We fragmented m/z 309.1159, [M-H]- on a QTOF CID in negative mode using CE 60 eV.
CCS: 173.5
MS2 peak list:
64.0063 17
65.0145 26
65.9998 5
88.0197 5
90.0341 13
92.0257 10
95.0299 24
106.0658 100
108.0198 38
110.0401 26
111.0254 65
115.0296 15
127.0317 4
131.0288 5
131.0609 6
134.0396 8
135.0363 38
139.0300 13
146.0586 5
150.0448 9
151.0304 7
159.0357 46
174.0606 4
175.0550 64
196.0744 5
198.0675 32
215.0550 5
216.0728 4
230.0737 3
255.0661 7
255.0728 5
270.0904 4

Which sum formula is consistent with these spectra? C17H15FN4O. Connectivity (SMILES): Cc1ccc(C(=O)Nc2ccnn2-c2cccc(F)c2)c(C)n1.
